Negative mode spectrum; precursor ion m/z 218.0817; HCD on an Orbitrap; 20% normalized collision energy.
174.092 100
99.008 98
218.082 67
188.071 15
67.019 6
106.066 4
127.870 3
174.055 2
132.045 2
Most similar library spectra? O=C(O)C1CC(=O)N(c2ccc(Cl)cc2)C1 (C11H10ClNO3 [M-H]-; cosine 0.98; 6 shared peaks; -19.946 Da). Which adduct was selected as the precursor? [M-H]-. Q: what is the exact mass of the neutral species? 219.0895. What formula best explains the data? C12H13NO3. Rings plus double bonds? 7. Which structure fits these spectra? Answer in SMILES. Cc1ccccc1N1CC(C(=O)O)CC1=O.
